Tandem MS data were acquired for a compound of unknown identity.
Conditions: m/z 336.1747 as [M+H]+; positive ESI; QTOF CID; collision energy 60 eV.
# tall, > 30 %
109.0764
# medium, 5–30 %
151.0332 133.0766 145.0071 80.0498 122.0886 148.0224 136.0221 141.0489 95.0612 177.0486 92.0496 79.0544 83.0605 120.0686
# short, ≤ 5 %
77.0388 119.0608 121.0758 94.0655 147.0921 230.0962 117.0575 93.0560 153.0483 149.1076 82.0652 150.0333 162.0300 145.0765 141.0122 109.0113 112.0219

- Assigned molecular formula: C17H25N3O2S
- Identify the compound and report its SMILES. Cn1cc(S(=O)(=O)N2CC3C4CCC(C4)C32)c(C2CCCC2)n1
